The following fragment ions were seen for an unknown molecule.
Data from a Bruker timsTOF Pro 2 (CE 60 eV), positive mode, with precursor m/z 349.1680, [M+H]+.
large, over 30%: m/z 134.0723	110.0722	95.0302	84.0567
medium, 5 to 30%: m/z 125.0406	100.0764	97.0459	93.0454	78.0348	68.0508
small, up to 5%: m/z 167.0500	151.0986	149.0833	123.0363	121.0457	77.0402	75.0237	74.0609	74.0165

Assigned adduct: [M+H]+. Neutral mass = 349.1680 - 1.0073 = 348.1607 Da.
Mass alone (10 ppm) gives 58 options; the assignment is C17H21FN4O3, error +2.7 ppm, RDBE 9.
Main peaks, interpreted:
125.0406 C7H6FO+, loss of C10H16N4O2
100.0764 C5H10NO+, loss of C12H12FN3O2
97.0459 C6H6F+, loss of C11H16N4O3
95.0302 C6H4F+, loss of C11H18N4O3
84.0567 C3H6N3+, loss of C14H16FNO3
74.0609 C3H8NO+, loss of C14H14FN3O2
68.0508 C4H6N+, loss of C13H16FN3O3
Observed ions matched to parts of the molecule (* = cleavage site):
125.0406 *COc1ccc(F)cc1
100.0764 *C1CC(OC)CN1*
97.0459 *c1ccc(F)cc1
95.0302 *c1ccc(F)cc1
Best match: 3-(4-fluorophenoxy)-1-[(2S,4R)-4-methoxy-2-(3-methyl-1H-1,2,4-triazol-5-yl)pyrrolidin-1-yl]propan-1-one (C17H21FN4O3), SMILES C1(OC)CC(c2nc(C)n[nH]2)N(C(=O)CCOc2ccc(F)cc2)C1
